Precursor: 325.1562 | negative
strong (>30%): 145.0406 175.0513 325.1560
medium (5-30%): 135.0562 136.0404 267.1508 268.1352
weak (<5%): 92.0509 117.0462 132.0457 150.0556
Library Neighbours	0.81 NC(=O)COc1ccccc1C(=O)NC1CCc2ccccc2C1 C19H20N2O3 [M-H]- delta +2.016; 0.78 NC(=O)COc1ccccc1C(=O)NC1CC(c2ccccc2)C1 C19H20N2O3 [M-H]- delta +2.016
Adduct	[M-H]-
Formula	C19H22N2O3
Fragments	268.1352 C17H18NO2-, 267.1508 C17H19N2O-, 175.0513 C9H7N2O2-, 145.0406 C8H5N2O-, 136.0404 C7H6NO2-
Smiles	CCC(CNC(=O)c1ccccc1OCC(N)=O)c1ccccc1
Instrument	Bruker timsTOF Pro 2
Collision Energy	20 eV
Ccs	180.9
